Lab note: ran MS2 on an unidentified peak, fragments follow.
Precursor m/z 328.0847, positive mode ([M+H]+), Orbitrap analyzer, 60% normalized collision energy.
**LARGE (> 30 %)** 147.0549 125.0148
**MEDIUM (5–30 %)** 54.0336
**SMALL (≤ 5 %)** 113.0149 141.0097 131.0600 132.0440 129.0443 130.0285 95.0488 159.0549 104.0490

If [M+H]+ is correct, the neutral compound is 328.0847 - 1.0073 = 327.0774 Da.
Mass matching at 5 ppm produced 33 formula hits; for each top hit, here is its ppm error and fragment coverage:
C17H14ClN3O2 -0.1 ppm, 100%
C16H14N3O3P +0.4 ppm, 100%
C12H11F2N5O4 -1.5 ppm, 100%
Spectrum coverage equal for C17H14ClN3O2 and C16H14N3O3P. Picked C17H14ClN3O2, -0.1 ppm, RDBE 12.
Formulas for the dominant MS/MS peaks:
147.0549 C8H7N2O+, loss of C9H8ClNO
125.0148 C7H6Cl+, loss of C10H9N3O2; chlorobenzyl
113.0149 C6H6Cl+, loss of C11H9N3O2
54.0336 C3H4N+, loss of C14H11ClN2O2
The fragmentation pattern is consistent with O=C(Cn1cnc2ccccc2c1=O)NCc1ccc(Cl)cc1, formula C17H14ClN3O2.
